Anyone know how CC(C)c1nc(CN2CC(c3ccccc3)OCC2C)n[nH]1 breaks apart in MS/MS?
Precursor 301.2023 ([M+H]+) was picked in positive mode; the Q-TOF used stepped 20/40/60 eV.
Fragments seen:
+++ (30-100%) at m/z 301.203 [C17H25N4O+]; 181.145 [C9H17N4+].
++ (5-30%) at m/z 124.087 [C6H10N3+]; 146.097 [C10H12N+]; 112.087 [C5H10N3+]; 190.123 [C12H16NO+]; 119.074 [C8H9N+]; 91.055 [C7H7+]; 160.113 [C11H14N+]; 243.161 [C14H19N4+]; 118.066 [C8H8N+]; 105.070 [C8H9+].
